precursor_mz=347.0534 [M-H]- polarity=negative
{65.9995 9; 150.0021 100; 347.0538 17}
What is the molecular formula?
C16H16N2O3S2
Interpreted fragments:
150.0021 C7H4NOS-, 65.9995 C3NO-
Detected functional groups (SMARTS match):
sulfone, aniline nitrogen, benzene ring, thiophene
What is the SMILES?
Cc1cc(S(C)(=O)=O)ccc1NCc1ncc(-c2cccs2)o1
Name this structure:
4-methanesulfonyl-2-methyl-N-{[5-(thiophen-2-yl)-1,3-oxazol-2-yl]methyl}aniline
Instrument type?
Bruker timsTOF Pro 2
Which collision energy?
20 eV
Collision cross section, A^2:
187.8
